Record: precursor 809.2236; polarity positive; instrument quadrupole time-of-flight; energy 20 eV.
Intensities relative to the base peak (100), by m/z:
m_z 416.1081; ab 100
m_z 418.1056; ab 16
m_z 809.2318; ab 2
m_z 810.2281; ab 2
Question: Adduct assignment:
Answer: [2M+Na]+
Question: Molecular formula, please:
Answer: C18H23N3O3S2
